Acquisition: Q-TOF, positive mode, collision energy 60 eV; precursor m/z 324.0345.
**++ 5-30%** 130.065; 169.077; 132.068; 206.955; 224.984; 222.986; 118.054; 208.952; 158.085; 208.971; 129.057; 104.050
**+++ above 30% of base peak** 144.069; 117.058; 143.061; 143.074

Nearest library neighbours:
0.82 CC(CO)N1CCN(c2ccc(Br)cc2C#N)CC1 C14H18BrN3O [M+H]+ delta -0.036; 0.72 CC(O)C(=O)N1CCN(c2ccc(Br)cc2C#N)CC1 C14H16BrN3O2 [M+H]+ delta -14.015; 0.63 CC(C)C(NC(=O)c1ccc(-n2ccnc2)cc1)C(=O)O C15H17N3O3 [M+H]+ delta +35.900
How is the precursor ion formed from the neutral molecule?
[M+H]+
Molecular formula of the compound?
C13H14BrN3O2
Annotated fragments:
144.069 C9H8N2+, 143.074 C10H9N+, 143.061 C9H7N2+
Report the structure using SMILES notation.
N#Cc1cc(Br)ccc1N1CCN(C(=O)CO)CC1
